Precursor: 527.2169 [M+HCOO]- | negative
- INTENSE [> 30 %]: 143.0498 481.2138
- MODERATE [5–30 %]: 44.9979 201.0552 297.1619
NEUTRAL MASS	482.2206
FORMULA	C30H30N2O4
NEUTRAL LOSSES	CH2O2 (formic acid from the adduct) to 481.2138
SMILES	O=C(COc1ccc2ccccc2c1)NC1CCCCC1NC(=O)COc1ccc2ccccc2c1
INSTRUMENT	Orbitrap ID-X
COLLISION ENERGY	NCE 15%
